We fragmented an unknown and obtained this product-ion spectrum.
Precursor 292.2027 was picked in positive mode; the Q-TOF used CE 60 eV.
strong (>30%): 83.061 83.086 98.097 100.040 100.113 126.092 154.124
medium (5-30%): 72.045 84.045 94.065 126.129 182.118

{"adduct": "[M+H]+", "formula": "C16H25N3O2", "smiles": "O=C(CCc1nc(C2CCCC2)no1)N1CCCCCC1", "name": "1-(azepan-1-yl)-3-(3-cyclopentyl-1,2,4-oxadiazol-5-yl)propan-1-one"}
